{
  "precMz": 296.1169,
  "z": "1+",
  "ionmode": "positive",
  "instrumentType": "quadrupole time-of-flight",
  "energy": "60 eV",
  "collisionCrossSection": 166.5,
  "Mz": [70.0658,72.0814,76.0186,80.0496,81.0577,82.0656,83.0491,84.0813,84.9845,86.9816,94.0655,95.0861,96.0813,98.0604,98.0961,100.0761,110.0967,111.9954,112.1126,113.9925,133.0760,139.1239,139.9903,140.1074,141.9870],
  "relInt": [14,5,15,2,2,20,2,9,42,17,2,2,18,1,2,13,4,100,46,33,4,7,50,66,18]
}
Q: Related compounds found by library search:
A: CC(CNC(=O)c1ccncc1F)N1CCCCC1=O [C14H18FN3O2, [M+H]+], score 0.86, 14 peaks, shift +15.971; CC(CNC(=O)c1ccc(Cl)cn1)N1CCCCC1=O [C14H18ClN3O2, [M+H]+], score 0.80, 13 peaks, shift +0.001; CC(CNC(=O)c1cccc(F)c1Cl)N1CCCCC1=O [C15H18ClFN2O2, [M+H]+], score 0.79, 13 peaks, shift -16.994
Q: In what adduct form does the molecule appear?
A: [M+H]+
Q: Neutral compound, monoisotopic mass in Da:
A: 295.1088
Q: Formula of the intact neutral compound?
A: C14H18ClN3O2
Q: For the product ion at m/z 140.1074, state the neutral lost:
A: C6H5ClN2O
Q: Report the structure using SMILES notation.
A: CC(CNC(=O)c1ccncc1Cl)N1CCCCC1=O
